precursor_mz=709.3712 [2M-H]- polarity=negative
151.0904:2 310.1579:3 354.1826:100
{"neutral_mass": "355.1896", "formula": "C20H25N3O3", "precursor_ion": "C40H49N6O6-", "smiles": "CC1Cc2c(C(=O)NCc3ccccc3OCC3CC3)n[nH]c2C(C)O1", "instrument": "Bruker timsTOF Pro 2", "collision_energy": "40 eV", "ccs": "264.0"}
